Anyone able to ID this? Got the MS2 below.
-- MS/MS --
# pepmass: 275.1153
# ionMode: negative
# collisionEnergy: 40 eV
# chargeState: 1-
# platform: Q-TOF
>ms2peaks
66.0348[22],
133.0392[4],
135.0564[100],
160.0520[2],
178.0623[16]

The [M-H]- assignment implies a neutral mass of 275.1153 + 1.0073 = 276.1226 Da.
My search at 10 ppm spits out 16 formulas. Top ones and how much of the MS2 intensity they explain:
C13H16N4O3 +1.2 ppm, 100%
C8H17ClN8O +4.3 ppm, 96%
C11H21N2O4P -4.8 ppm, 97%
C11H13FN8 -7.8 ppm, 89%
Note: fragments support C13H16N4O3 best. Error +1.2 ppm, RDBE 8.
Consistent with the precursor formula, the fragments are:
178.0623 C8H8N3O2-, loss of C5H7NO
135.0564 C7H7N2O-, loss of C6H8N2O2
133.0392 C7H5N2O-, loss of C6H10N2O2
66.0348 C4H4N-, loss of C9H11N3O3
Pieces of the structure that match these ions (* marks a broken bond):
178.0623 *NC(=O)c1cc(=O)[nH]c(C2CC2)n1
135.0564 *c1cc(=O)[nH]c(C2CC2)n1
133.0392 *c1cc(=O)[nH]c(C2CC2)n1
The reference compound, C1(c2nc(C(=O)NC3CC(=O)N(C)C3)cc(=O)[nH]2)CC1, has the formula C13H16N4O3.
